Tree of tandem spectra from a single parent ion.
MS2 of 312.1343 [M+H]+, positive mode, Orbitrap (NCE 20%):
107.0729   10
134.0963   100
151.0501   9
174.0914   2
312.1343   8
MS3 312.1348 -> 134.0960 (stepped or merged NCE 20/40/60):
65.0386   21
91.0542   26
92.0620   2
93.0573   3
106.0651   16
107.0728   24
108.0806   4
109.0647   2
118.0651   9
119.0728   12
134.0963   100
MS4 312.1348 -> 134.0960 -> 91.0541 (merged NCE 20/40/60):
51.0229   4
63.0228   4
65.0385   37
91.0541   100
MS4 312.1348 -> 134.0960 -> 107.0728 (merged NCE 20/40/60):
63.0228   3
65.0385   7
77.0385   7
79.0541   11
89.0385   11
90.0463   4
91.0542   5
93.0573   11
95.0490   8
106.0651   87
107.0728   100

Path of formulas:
C17H18N3O3+ -(C8H6N2O3)-> C9H12N+ -(C2H5N)-> C7H7+
C17H18N3O3+ -(C8H6N2O3)-> C9H12N+ -(C2H3)-> C7H9N+
Question: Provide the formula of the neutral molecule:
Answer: C17H17N3O3
Question: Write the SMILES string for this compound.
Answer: Cc1cccc(NC2CCN(c3cccc([N+](=O)[O-])c3)C2=O)c1
